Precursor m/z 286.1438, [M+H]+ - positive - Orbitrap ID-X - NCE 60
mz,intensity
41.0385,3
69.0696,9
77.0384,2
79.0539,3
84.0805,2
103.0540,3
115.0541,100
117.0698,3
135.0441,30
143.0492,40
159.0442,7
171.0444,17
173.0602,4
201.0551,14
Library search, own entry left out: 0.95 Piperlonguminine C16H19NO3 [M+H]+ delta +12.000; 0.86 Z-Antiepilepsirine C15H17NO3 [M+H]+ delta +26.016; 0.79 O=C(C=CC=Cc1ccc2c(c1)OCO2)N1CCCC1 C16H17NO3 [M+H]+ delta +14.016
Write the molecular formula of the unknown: C17H19NO3
Neutral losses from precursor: C5H11N (piperidine) to 201.0551
What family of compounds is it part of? Alkaloids and derivatives
Compound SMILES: O=C(C=CC=Cc1ccc2c(c1)OCO2)N1CCCCC1
Annotated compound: piperine
